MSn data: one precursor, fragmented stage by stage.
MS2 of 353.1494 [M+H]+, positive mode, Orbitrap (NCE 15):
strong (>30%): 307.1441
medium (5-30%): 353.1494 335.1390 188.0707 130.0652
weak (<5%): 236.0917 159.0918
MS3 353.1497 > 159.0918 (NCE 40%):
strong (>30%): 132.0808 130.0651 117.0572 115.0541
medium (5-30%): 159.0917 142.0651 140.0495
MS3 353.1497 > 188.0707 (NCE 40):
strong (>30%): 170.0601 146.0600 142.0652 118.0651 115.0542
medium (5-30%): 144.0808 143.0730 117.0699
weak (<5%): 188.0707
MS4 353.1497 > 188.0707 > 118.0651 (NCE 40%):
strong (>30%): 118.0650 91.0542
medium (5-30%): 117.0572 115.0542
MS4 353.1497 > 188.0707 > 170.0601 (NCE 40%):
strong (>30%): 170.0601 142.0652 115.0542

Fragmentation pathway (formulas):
C20H21N2O4+ -(C10H10O4)-> C10H11N2+
C20H21N2O4+ -(C9H11NO2)-> C11H10NO2+ -(C3H2O2)-> C8H8N+
C20H21N2O4+ -(C9H11NO2)-> C11H10NO2+ -(H2O)-> C11H8NO+
Top-ranked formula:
C20H20N2O4
Report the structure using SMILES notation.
Cc1ccccc1OCC(=O)NC(Cc1c[nH]c2ccccc12)C(=O)O
